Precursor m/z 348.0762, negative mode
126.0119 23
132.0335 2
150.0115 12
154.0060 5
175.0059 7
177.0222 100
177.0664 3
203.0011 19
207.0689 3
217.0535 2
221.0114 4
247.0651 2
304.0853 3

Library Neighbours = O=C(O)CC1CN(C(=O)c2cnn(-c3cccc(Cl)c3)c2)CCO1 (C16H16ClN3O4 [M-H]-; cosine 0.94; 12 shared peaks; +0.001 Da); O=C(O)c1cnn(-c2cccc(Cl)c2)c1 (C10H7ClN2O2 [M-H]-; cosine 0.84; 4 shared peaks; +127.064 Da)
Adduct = [M-H]-
Formula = C16H16ClN3O4
Smiles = O=C(O)CC1CN(C(=O)c2cnn(-c3ccc(Cl)cc3)c2)CCO1
Instrument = Bruker timsTOF Pro 2
Collision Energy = 40 eV
Ccs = 179.1
